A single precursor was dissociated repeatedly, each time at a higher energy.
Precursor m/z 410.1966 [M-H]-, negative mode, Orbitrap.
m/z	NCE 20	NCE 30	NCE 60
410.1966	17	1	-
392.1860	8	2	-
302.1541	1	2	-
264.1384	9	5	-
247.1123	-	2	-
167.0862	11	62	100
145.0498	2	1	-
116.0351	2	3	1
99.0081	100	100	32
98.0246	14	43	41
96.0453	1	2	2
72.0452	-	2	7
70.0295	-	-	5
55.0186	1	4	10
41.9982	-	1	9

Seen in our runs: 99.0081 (C4H3O3-) tops the low-energy scan, 167.0862 (C13H11-) tops the high-energy scan.
- Which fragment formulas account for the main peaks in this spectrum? 167.0862 C13H11-, 99.0081 C4H3O3-, 98.0246 C4H4NO2-, 55.0186 C3H3O-
- What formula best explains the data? C24H29NO5
- Class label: Biphenyls and derivatives
- Please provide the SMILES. CCOC(=O)C(C)CC(Cc1ccc(-c2ccccc2)cc1)NC(=O)CCC(=O)O
- Name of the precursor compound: Sacubitril
